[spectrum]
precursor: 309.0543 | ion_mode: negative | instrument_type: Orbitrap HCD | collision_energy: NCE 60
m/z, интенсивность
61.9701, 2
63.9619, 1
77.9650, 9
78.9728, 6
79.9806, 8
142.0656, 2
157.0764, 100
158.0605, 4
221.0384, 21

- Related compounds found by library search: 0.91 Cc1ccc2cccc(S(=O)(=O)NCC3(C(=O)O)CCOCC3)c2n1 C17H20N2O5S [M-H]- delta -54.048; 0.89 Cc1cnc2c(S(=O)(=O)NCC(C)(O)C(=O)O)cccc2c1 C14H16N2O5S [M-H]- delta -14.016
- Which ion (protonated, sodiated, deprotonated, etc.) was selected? [M-H]-
- What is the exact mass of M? 310.0623
- From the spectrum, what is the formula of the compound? C13H14N2O5S
- SMILES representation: Cc1ccc(S(=O)(=O)NCC(O)C(=O)O)c2cccnc12
